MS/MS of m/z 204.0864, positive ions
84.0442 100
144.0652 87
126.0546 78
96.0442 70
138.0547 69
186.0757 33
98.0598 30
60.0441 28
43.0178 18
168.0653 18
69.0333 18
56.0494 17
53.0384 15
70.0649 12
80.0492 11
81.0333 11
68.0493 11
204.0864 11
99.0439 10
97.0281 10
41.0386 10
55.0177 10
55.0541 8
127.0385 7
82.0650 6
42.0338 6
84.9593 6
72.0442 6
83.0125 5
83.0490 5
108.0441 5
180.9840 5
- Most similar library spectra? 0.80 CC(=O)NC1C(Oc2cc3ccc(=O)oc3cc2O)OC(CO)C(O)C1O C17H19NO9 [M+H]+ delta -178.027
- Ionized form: [M+H-H2O]+
- Molecular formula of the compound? C8H15NO6
- From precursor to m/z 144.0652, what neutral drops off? C2H4O2
- What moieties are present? amide, aldehyde, alcohol
- Structural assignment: CC(=O)NC(C=O)C(O)C(O)C(O)CO
- Literature-reported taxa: Phaseolus vulgaris, Homo sapiens
- Which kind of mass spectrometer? Orbitrap ID-X, MSn scans merged into one pseudo-MS2
- Energy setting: NCE 15/20/40/60 merged
